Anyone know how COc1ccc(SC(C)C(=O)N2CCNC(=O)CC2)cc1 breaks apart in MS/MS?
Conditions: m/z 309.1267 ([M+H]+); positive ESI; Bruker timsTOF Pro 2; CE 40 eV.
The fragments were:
73.0770:4% [C3H9N2+] 78.0472:3% [C6H6+] 86.0604:65% [C4H8NO+] 91.0547:5% [C7H7+] 98.0604:26% [C5H8NO+] 99.0690:6% [C5H9NO+] 105.0700:5% 108.0574:31% [C7H8O+] 111.0271:10% [C6H7S+] 115.0872:13% [C5H11N2O+] 119.0499:5% 121.0656:14% 134.0735:51% 135.0265:12% [C8H7S+] 136.0362:4% [C8H8S+] 138.0140:14% [C7H6OS+] 139.0219:89% [C7H7OS+] 152.0296:23% [C8H8OS+] 165.0389:4% [C9H9OS+] 167.0535:100% [C9H11OS+]
